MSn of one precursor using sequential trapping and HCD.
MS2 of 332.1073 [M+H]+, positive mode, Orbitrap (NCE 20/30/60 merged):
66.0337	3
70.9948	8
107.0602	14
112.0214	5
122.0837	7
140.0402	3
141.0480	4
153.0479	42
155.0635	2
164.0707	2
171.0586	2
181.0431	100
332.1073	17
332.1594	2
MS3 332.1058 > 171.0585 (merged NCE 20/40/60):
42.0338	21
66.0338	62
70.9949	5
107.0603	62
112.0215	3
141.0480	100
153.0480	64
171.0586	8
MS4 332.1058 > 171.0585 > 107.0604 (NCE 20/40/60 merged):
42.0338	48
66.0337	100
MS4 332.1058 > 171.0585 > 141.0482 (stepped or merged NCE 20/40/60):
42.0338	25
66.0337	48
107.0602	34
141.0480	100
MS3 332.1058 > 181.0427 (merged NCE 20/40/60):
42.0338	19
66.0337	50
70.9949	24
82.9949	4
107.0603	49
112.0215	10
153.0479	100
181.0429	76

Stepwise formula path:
C16H18N3O3S+ -(C8H9NO2)-> C8H9N2OS+
Composition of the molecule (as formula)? C16H17N3O3S
Structure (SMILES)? COC(=O)c1cccc(NC(=O)CSc2cc(C)nc(C)n2)c1
